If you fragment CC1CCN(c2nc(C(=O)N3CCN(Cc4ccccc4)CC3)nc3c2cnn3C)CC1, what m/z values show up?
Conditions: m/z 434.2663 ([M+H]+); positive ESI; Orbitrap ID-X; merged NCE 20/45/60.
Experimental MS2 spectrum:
big peaks, above 30% of base peak: 434.266 91.054 248.151
mid-size peaks, 5-30%: 301.177 342.203 416.255 391.224
small peaks, below 5%: 230.140
